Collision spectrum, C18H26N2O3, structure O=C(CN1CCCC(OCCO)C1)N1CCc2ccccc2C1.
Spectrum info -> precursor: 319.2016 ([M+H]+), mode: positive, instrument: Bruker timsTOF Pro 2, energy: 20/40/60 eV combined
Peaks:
mz 319.2024 intensity 1.00
mz 158.1185 intensity 0.88
mz 96.0817 intensity 0.20
mz 98.0973 intensity 0.10
mz 257.1657 intensity 0.10
mz 84.0817 intensity 0.03
